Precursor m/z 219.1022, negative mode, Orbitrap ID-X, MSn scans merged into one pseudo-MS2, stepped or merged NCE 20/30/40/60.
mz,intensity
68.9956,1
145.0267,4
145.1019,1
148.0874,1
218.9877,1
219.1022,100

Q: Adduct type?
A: [M-H]-
Q: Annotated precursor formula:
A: C13H15O3-
Q: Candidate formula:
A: C13H16O3
Q: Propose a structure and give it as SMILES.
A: O=C(O)C1(Cc2ccccc2)CCOCC1
Q: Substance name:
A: 4-benzyloxane-4-carboxylic acid
